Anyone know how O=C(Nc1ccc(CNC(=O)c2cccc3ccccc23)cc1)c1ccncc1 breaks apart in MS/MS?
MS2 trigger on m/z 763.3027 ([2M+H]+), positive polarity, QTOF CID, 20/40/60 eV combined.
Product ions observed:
[382.156, 1.00] "C24H20N3O2+",
[211.087, 0.90] "C13H11N2O+",
[107.050, 0.12],
[199.088, 0.07] "C12H11N2O+",
[155.049, 0.06] "C11H7O+",
[172.076, 0.04] "C11H10NO+",
[106.030, 0.03] "C6H4NO+"
Ion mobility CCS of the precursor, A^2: 270.4
